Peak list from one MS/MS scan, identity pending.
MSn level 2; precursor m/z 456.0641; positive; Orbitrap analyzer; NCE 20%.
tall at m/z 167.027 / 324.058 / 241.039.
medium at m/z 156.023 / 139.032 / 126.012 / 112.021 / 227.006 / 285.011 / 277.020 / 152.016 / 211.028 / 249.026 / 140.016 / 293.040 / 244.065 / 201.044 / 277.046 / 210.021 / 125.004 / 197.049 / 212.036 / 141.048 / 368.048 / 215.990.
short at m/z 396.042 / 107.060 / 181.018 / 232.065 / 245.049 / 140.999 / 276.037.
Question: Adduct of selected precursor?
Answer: [M+H]+
Question: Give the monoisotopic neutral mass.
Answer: 455.0569
Question: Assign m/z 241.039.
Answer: C8H9N4O3S+
Question: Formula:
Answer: C16H17N5O7S2
Question: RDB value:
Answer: 11
Question: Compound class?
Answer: Beta lactams
Question: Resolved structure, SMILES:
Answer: CON=C(C(=O)NC1C(=O)N2C(C(=O)O)=C(COC(C)=O)CSC12)c1csc(N)n1
Question: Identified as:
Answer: cefotaxime
